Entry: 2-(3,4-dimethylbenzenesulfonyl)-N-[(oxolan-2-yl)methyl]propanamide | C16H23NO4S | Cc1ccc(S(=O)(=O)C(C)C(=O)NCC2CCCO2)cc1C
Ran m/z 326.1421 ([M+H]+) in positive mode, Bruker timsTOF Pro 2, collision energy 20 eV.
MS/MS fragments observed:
* 84.082=3%
* 85.066=29%
* 102.092=11%
* 133.102=6%
* 153.038=4%
* 157.111=3%
* 169.033=5%
* 225.059=14%
* 242.085=33%
* 254.086=3%
* 308.132=10%
* 326.143=100%
Collision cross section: 176.3
